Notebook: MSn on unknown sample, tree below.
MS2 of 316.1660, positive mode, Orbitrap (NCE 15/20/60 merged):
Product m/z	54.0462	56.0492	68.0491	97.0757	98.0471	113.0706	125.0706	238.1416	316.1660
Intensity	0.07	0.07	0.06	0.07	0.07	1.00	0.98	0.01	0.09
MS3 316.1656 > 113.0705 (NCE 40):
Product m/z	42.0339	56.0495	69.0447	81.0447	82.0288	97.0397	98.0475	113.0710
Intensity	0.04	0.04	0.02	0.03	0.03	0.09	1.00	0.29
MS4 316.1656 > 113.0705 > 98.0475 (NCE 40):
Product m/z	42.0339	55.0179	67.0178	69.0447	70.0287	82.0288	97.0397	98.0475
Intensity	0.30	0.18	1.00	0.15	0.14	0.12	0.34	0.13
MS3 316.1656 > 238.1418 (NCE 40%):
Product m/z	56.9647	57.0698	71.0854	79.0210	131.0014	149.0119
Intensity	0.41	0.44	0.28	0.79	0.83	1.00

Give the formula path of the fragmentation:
C17H22N3O3+ -(C12H13NO2)-> C5H9N2O+ -(CH3)-> C4H6N2O+
Selected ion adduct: [M+H]+. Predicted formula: C17H21N3O3. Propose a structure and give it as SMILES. COc1nn(C)cc1CNC(=O)C1(c2ccccc2)CC(O)C1.
